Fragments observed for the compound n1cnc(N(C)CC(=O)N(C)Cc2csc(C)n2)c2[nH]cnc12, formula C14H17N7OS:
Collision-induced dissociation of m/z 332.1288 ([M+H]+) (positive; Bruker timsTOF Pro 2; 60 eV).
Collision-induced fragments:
mz	abundance	Ion
94.0403	23
108.0557	16
109.0517	5
112.0222	6	C5H6NS+
118.0404	18
119.0356	29	C5H3N4+
121.0510	34	C5H5N4+
133.0515	6	C6H5N4+
134.0590	19
135.0667	80
145.0518	5	C7H5N4+
162.0777	100	C7H8N5+
CCS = 171.1
